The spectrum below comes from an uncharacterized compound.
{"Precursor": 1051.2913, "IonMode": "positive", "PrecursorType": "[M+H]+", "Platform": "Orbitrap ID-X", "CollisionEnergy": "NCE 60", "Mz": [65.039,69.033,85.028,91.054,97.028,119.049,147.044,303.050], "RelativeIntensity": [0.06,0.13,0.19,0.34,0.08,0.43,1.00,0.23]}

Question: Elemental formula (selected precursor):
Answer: C47H55O27+
Question: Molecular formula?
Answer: C47H54O27
Question: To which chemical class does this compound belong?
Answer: Flavonoids / Flavonoid glycosides
Question: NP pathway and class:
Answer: Shikimates and Phenylpropanoids / Flavonoids / Flavonols
Question: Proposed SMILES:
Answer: CC1OC(OCC2OC(Oc3c(-c4ccc(O)c(O)c4)oc4cc(O)cc(O)c4c3=O)C(OC(=O)C=Cc3ccc(O)cc3)C(OC3OCC(O)C(O)C3O)C2O)C(O)C(OC2OC(CO)C(O)C(O)C2O)C1O
Question: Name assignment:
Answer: Camelliquercetiside A
